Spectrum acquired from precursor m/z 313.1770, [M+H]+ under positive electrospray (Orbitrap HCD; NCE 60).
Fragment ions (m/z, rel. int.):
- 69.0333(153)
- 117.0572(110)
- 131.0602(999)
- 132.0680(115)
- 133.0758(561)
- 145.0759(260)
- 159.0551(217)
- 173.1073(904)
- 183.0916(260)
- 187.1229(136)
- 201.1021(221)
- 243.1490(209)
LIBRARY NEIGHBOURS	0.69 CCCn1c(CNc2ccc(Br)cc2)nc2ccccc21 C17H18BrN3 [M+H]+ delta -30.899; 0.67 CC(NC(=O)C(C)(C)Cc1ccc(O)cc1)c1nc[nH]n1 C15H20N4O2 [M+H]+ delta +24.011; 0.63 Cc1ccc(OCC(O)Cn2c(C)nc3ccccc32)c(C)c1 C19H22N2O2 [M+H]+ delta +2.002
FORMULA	C16H20N6O
PRECURSOR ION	C16H21N6O+
FRAGMENTS	183.0916 C12H11N2+, 173.1073 C11H13N2+, 145.0759 C9H9N2+, 133.0758 C8H9N2+, 131.0602 C8H7N2+
SMILES	n1(C(C)C)ccc2c(NC(=O)CCCn3cnnn3)cccc21
